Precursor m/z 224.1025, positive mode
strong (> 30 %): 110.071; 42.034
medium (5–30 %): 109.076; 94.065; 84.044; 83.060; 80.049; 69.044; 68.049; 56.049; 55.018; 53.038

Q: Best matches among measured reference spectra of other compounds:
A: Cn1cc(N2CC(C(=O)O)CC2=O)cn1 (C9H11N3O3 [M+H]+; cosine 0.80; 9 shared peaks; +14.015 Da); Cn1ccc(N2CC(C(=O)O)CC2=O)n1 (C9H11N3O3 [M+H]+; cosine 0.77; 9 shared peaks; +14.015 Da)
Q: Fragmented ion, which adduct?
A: [M+H]+
Q: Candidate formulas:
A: C8H15F2N3S (-1.1 ppm), C5H14ClN7O (+1.7 ppm), C10H13N3O3 (-2.1 ppm)
Q: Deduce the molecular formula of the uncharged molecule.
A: C10H13N3O3
Q: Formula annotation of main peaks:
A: 110.071 C5H8N3+; 83.060 C4H7N2+; 80.049 C5H6N+; 69.044 C3H5N2+; 68.049 C4H6N+; 56.049 C3H6N+; 55.018 C3H3O+; 42.034 C2H4N+
Q: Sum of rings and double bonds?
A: 6
Q: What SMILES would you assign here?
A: C1(=O)CCC(C(=O)O)CN1c1cnn(C)c1
Q: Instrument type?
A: Orbitrap ID-X
Q: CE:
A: 60% (normalized)
